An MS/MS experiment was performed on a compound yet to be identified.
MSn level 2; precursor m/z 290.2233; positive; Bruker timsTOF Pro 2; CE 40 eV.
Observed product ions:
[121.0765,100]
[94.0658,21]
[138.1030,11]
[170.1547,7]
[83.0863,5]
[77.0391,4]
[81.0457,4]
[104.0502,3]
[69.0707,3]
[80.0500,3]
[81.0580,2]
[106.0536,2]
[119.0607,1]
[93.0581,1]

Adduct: [M+H]+
Chemical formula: C17H27N3O
Q: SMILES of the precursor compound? C(=O)(NC1CCc2[nH]ncc2C1)C1CCC(C(C)C)CC1
